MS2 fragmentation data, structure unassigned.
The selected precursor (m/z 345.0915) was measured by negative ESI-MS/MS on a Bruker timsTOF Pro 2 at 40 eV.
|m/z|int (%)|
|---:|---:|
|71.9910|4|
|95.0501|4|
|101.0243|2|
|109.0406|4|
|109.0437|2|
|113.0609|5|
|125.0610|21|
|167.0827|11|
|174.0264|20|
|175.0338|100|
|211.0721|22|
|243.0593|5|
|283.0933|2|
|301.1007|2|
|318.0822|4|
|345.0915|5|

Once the [M-H]- adduct is accounted for, M = 345.0915 + 1.0073 = 346.0988 Da.
93 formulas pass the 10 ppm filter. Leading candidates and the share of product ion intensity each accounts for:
C17H18N2O4S +0.1 ppm, 100%
C15H12F2N6O2 -0.6 ppm, 97%
C10H18N8O2S2 -1.8 ppm, 99%
C11H19N6O3PS +3.1 ppm, 100%
C14H16F2N2O6 +3.3 ppm, 97%
Equal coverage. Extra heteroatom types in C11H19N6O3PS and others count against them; C17H18N2O4S stands (+0.1 ppm, RDBE 10).
Assigned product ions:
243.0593 C13H11N2OS-, loss of C4H6O3
175.0338 C9H7N2S-, loss of C8H10O4
174.0264 C9H6N2S-, loss of C8H11O4
125.0610 C7H9O2-, loss of C10H8N2O2S
113.0609 C6H9O2-, loss of C11H8N2O2S
Rough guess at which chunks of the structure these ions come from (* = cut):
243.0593 *CC(C*)C(=O)Nc1nc(-c2ccccc2)cs1
175.0338 *Nc1nc(-c2ccccc2)cs1
174.0264 *Nc1nc(-c2ccccc2)cs1
113.0609 *CC1CC(C(*)=O)CO1
With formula C17H18N2O4S, the structure that explains the spectrum is O=C(O)CCC1CC(C(=O)Nc2nc(-c3ccccc3)cs2)CO1.
